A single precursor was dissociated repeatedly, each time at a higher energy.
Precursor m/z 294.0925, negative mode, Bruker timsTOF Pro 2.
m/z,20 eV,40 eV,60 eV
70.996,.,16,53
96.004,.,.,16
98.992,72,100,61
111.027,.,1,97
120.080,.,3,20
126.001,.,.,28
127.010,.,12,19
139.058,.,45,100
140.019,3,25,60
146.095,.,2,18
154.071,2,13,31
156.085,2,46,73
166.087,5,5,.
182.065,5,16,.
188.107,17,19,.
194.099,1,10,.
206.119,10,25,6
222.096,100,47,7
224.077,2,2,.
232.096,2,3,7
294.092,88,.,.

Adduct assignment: [M-H]-
Write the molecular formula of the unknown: C13H17N3O3S
SMILES: Cc1nnsc1C(=O)N1C(C(=O)O)CC2CCCCC21
